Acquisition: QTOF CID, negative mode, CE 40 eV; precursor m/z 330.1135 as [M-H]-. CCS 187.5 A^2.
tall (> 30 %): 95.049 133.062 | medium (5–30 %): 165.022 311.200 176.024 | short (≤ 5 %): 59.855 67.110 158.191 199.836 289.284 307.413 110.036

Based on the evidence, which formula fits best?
C16H18ClN5O
Which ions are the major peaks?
95.049 C6H7O-
Structure, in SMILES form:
COC1CC(c2nc(C)n[nH]2)N(Cc2ccc(Cl)cc2C#N)C1
Compound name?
5-chloro-2-{[(2S,4R)-4-methoxy-2-(3-methyl-1H-1,2,4-triazol-5-yl)pyrrolidin-1-yl]methyl}benzonitrile
